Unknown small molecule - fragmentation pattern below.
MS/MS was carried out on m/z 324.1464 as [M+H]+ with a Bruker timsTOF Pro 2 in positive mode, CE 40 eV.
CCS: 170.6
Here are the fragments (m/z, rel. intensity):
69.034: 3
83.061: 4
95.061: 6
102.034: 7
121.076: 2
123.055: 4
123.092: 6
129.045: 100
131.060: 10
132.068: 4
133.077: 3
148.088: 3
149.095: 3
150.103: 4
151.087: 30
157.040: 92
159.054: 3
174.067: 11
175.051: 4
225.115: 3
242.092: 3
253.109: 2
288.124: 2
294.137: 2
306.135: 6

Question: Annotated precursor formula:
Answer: C17H18N5O2+
Question: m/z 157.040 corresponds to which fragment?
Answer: C9H5N2O+
Question: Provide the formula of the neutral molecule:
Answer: C17H17N5O2
Question: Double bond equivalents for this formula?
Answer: 12
Question: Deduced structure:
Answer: c1cnc2ccncc2c1C(=O)NC1CCOC1c1ccnn1C
